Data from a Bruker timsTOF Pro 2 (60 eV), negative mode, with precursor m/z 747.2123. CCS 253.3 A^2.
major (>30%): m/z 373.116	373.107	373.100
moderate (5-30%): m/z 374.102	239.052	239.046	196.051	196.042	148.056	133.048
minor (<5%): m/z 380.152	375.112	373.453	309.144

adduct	[2M-H]-
formula	C19H19FN2O3S
fragments	148.056 C9H7FN-
smiles	NS(=O)(=O)c1cc(C(=O)NC2CCc3cc(F)ccc32)cc2c1CCC2
name	N-(5-fluoro-2,3-dihydro-1H-inden-1-yl)-7-sulfamoyl-2,3-dihydro-1H-indene-5-carboxamide
